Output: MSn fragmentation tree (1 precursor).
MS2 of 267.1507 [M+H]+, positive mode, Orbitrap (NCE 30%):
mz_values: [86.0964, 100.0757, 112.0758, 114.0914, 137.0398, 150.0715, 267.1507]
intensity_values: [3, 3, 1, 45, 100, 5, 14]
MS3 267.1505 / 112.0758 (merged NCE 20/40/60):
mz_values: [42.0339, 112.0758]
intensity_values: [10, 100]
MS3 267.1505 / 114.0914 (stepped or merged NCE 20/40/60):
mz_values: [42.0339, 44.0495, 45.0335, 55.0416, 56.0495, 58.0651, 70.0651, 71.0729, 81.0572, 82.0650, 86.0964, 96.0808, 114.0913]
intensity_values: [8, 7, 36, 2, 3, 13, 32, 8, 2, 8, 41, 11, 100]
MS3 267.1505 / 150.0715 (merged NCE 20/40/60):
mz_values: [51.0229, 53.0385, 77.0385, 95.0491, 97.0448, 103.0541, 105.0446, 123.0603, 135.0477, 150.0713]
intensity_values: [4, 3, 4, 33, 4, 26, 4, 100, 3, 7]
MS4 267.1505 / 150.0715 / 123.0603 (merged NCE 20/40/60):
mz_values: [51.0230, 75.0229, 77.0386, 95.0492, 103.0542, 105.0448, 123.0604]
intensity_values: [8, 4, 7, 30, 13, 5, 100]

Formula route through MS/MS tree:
C14H20FN2O2+, minus C8H10FNO gives C6H10NO+
C14H20FN2O2+, minus C8H8FNO gives C6H12NO+
C14H20FN2O2+, minus C5H11NO2 gives C9H9FN+, minus CHN gives C8H8F+
Formula: C14H19FN2O2
Smiles: Cc1cc(C(=O)NCC2CN(C)CCO2)ccc1F
